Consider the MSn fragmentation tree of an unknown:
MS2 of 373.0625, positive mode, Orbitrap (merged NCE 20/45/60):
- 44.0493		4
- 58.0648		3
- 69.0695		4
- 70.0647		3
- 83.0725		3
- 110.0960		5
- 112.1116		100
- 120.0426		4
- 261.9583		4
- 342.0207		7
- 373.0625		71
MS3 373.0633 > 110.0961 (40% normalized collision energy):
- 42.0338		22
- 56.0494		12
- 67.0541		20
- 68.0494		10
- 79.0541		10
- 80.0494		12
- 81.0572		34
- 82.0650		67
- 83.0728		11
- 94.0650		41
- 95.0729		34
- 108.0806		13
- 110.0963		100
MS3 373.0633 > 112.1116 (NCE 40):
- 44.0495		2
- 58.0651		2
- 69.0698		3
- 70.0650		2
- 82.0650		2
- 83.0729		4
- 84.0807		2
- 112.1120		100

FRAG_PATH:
C12H18IN6+ -(C5H6IN5)-> C7H12N+
C12H18IN6+ -(C5H4IN5)-> C7H14N+
Q: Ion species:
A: [M+H]+
Q: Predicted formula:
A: C12H17IN6
Q: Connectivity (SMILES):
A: Ic1nn(CC2CCN(C)CC2)c2ncnc(N)c12
